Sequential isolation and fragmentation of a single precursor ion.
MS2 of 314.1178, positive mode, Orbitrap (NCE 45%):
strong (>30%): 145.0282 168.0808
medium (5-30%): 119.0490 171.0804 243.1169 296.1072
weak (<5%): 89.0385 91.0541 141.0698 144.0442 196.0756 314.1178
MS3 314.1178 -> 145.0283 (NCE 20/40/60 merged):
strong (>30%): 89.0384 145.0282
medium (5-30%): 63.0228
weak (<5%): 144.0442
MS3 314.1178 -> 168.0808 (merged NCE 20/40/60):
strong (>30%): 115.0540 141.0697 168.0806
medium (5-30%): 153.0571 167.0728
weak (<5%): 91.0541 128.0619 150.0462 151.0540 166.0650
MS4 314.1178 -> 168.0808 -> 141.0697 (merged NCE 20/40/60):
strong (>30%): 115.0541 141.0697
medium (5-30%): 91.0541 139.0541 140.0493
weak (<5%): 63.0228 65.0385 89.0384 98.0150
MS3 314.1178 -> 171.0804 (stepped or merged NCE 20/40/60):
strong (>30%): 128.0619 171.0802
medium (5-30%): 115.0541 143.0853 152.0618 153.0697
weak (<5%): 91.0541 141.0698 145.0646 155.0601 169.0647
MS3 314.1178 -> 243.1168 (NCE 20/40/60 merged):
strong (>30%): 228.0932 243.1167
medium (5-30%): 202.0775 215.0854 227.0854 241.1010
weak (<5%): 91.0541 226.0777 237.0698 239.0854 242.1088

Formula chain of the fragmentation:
C21H16NO2+ -(C12H11N)-> C9H5O2+
C21H16NO2+ -(C9H6O2)-> C12H10N+ -(CHN)-> C11H9+
- Adduct: [M+H]+
- MolecularFormula: C21H15NO2
- Resolved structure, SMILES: O=C(Nc1ccc2c3c(cccc13)CC2)c1cc2ccccc2o1
- Which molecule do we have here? N-(1,2-dihydro-5-acenaphthylenyl)-1-benzofuran-2-carboxamide
